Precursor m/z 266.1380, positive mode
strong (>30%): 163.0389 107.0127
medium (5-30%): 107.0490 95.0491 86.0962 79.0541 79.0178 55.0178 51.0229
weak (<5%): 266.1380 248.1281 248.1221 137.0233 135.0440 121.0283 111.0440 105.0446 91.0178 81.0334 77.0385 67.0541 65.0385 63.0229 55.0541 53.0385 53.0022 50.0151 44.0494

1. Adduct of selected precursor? [M+H]+
2. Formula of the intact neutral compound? C14H19NO4
3. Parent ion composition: C14H20NO4+
4. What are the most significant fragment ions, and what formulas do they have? 163.0389 C9H7O3+; 107.0127 C6H3O2+; 55.0178 C3H3O+
5. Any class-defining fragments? 77.0385 = phenyl
6. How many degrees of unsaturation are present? 6
7. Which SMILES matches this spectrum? CC(O)CCN(C)C(=O)c1cccc2c1OCCO2
8. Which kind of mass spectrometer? Orbitrap ID-X, MSn scans merged into one pseudo-MS2
9. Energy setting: merged NCE 20/30/40/60
